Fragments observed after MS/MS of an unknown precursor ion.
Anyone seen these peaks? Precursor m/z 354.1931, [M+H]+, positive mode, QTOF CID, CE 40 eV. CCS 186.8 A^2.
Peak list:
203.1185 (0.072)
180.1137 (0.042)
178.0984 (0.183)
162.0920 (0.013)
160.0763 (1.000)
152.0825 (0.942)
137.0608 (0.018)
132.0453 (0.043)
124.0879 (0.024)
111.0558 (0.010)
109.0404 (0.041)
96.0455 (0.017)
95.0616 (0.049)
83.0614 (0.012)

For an [M+H]+ ion, the uncharged species has mass 354.1931 - 1.0073 = 353.1858 Da.
35 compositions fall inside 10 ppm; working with C19H23N5O2 (+1.8 ppm; RDBE 11).
Which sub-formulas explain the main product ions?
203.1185 C12H15N2O+, loss of C7H9N3O
180.1137 C9H14N3O+, loss of C10H10N2O
178.0984 C9H12N3O+, loss of C10H12N2O
160.0763 C10H10NO+, loss of C9H14N4O
152.0825 C7H10N3O+, loss of C12H14N2O
132.0453 C8H6NO+, loss of C11H18N4O
95.0616 C5H7N2+, loss of C14H17N3O2
Cleaved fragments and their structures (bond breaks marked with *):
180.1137 *CCN(CC*)c1nccc(OC)n1
178.0984 *CCN(CC*)c1nccc(OC)n1
160.0763 *CCCc1nc2ccccc2o1
132.0453 *Cc1nc2ccccc2o1
The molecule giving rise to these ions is COc1ccnc(N2CCN(CCCc3nc4ccccc4o3)CC2)n1 (C19H23N5O2).
